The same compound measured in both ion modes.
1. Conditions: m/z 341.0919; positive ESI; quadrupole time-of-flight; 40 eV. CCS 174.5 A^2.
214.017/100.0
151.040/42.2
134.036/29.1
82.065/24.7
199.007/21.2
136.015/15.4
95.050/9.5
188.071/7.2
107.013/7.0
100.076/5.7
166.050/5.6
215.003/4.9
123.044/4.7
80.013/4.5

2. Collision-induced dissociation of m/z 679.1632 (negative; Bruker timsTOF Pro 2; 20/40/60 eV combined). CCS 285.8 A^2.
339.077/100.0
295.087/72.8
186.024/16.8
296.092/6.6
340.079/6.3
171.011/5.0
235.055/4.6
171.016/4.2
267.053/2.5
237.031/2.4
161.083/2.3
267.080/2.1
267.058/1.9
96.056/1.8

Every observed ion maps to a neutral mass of 340.0846 from 341.0919 as [M+H]+, 340.0852 from 679.1632 as [2M-H]-.
Question: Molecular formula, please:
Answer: C13H16N4O5S
Question: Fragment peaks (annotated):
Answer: from the [2M-H]- precursor, 339.077 C13H15N4O5S-, 295.087 C12H15N4O3S-
Question: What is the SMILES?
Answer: CCn1cc(CNS(=O)(=O)c2ccc(OC)c(C(=O)O)c2)nn1
